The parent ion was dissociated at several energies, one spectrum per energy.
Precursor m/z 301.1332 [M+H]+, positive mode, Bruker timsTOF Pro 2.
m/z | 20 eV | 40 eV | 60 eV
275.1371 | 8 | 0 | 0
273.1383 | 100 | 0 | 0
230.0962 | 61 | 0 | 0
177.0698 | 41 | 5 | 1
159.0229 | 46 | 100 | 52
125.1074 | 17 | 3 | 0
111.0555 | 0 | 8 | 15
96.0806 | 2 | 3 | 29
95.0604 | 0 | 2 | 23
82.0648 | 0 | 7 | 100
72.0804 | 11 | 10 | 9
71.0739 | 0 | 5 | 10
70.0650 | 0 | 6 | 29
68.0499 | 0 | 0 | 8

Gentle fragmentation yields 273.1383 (C11H21N4O2S+) as the main ion, while stronger fragmentation makes 82.0648 (C5H8N+) the main ion.
fragments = 273.1383 C11H21N4O2S+; 230.0962 C9H16N3O2S+; 177.0698 C6H13N2O2S+; 159.0229 C5H7N2O2S+; 125.1074 C7H13N2+; 111.0555 C5H7N2O+; 96.0806 C6H10N+; 95.0604 C5H7N2+
formula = C12H20N4O3S
smiles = CCC1C(=O)NCCCN1S(=O)(=O)c1c(C)n[nH]c1C
